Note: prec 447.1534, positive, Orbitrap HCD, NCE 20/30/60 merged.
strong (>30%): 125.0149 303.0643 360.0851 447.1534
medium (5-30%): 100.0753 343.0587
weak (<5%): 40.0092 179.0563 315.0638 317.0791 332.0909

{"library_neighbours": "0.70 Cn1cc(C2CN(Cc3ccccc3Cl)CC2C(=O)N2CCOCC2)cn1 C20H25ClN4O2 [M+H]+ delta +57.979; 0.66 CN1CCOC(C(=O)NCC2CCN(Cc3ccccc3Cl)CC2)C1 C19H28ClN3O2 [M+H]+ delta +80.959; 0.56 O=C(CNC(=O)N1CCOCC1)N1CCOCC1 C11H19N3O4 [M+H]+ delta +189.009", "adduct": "[M+H]+", "candidate_formulas": "C20H22F4N2O5 (-0.8 ppm), C20H23ClN6O4 (-1.8 ppm), C16H29F2N2O6PS (+2.1 ppm), C11H24F2N10O3S2 (+4.2 ppm), C13H27F4N2O8P (+4.5 ppm); 129 CHNOPSFCl formulas within 5 ppm", "formula": "C20H23ClN6O4", "fragments": "360.0851 C16H15ClN5O3+, 343.0587 C16H12ClN4O3+, 303.0643 C14H12ClN4O2+, 125.0149 C7H6Cl+, 100.0753 C5H10NO+", "smiles": "Cn1c(=O)n(Cc2ccc(Cl)cc2)c(=O)c2c1nc(CN1CCOCC1)n2CC(N)=O"}
